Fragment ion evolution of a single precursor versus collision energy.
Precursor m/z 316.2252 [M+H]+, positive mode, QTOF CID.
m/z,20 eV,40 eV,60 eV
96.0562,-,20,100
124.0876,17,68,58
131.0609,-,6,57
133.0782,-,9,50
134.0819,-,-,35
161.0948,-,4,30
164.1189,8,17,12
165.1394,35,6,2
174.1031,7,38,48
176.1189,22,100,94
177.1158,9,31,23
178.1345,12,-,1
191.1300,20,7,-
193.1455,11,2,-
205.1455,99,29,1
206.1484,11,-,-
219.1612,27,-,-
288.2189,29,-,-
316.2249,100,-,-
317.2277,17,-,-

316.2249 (C16H26N7+) is most intense at low collision energy but is overtaken by 96.0562 (C4H6N3+) at high collision energy.
FRAGMENTS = 205.1455 C11H17N4+; 193.1455 C10H17N4+; 191.1300 C10H15N4+; 178.1345 C10H16N3+; 177.1158 C9H13N4+; 176.1189 C10H14N3+; 174.1031 C10H12N3+; 164.1189 C9H14N3+
FORMULA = C16H25N7
SMILES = CCn1nnc(C)c1CN1CCCC1c1ccc(N(C)C)nn1
NAME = 6-{1-[(1-ethyl-4-methyl-1H-1,2,3-triazol-5-yl)methyl]pyrrolidin-2-yl}-N,N-dimethylpyridazin-3-amine
